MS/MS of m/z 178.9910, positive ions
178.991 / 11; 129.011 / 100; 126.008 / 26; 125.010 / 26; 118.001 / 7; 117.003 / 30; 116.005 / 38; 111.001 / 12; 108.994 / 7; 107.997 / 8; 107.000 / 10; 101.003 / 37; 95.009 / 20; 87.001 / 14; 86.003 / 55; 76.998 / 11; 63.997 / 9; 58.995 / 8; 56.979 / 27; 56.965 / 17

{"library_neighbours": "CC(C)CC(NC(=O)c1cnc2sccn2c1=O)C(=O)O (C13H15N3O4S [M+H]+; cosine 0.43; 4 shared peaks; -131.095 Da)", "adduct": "[M+H-H2O]+", "neutral_mass": "195.9943", "candidate_formulas": "C7H4N2O3S (+0.1 ppm), C5H6F2N2S2 (+1.2 ppm), C7H2ClFN4 (-4.7 ppm); 7 CHNOPSFCl formulas within 5 ppm", "formula": "C7H4N2O3S", "smiles": "O=C(O)c1cnc2sccn2c1=O", "instrument": "Orbitrap ID-X", "collision_energy": "merged NCE 20/30/60"}
